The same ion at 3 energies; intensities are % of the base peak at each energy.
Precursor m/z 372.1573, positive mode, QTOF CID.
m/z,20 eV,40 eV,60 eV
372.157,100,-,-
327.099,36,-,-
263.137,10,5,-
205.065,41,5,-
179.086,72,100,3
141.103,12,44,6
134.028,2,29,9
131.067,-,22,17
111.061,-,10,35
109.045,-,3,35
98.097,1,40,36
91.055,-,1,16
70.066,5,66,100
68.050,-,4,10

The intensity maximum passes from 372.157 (C14H25F3N3O3S+) at low energy to 70.066 (C4H8N+) at high energy.
{"adduct": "[M+H]+", "fragments": "327.099 C12H18F3N2O3S+, 263.137 C12H18F3N2O+, 205.065 C7H13N2O3S+, 141.103 C7H13N2O+, 134.028 C4H8NO2S+, 131.067 C7H9F2+, 111.061 C7H8F+, 98.097 C6H12N+", "formula": "C14H24F3N3O3S", "smiles": "CCNS(=O)(=O)C1CCN(C(=O)NCC2(C(F)(F)F)CCCC2)C1"}
